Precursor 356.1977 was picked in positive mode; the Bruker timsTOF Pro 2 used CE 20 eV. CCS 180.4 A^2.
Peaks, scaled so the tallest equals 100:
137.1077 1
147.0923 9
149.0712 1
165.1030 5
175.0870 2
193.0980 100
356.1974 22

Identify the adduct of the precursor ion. [M+H]+
Precursor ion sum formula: C20H26N3O3+
Write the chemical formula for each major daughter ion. 193.0980 C10H13N2O2+; 165.1030 C9H13N2O+; 147.0923 C9H11N2+
Which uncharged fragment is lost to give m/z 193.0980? C10H13NO
Formula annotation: C20H25N3O3
Inferred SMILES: CC1CN(C(=O)c2cn(C)nc2C2CCOCC2)Cc2ccccc2O1
